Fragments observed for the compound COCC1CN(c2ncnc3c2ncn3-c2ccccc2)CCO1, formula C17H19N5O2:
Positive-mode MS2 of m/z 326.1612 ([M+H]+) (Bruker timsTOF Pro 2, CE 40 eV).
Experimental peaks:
Small peaks, up to 5%: 294.136 212.097 168.057 252.125 268.120
Mid-size peaks, 5 to 30%: 326.162 250.109 224.094 195.067 211.099 197.083
Big peaks, over 30%: 238.109
